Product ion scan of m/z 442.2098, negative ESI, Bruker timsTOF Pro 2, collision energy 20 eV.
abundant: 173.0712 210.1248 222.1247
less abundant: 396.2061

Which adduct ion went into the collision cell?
[M+HCOO]-
Neutral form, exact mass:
397.2114
Deduce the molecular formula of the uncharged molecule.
C21H27N5O3
Inferred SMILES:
O=C(NC1CCN(C(=O)NCC(C)c2nc(-c3ccccc3)no2)CC1)C1CC1
